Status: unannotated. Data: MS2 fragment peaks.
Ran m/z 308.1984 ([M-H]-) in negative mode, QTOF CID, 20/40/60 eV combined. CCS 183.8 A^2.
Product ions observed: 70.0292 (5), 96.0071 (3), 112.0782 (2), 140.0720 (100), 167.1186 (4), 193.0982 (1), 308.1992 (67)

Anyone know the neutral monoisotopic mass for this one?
309.2052
Calculated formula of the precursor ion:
C16H26N3O3-
Molecular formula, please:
C16H27N3O3
Functional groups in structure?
alcohol; urea
Molecular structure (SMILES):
C1CCC(O)C(NC(=O)NCc2cc(C(CC)CC)no2)C1
